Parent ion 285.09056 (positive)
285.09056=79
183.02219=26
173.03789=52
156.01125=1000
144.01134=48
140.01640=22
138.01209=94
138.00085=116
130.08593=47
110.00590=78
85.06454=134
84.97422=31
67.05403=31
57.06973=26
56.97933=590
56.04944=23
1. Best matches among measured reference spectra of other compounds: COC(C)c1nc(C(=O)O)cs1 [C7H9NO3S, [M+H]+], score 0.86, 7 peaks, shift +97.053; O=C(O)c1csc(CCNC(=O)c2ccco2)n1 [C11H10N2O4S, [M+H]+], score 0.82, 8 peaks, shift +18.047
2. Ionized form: [M+H]+
3. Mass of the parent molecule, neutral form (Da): 284.0831
4. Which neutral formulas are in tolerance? C12H16N2O4S (+0.7 ppm), C12H22ClFS2 (-0.9 ppm), C12H13F5O2 (-1.0 ppm), C15H12F4O (+3.0 ppm), C13H12N6S (-4.0 ppm); 20 CHNOPSFCl formulas within 5 ppm
5. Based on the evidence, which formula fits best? C12H16N2O4S
6. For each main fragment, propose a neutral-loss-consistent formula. 173.03789 C6H9N2O2S+; 156.01125 C6H6NO2S+; 144.01134 C5H6NO2S+; 138.00085 C6H4NOS+; 130.08593 C6H12NO2+; 110.00590 C5H4NS+; 85.06454 C5H9O+; 67.05403 C5H7+
7. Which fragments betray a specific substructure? 57.06973 = butyl cation
8. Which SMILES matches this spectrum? O=C(O)c1csc(CCNC(=O)C2CCCCO2)n1
9. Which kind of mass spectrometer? Orbitrap ID-X, MSn scans merged into one pseudo-MS2
10. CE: NCE 20/30/40/60 merged
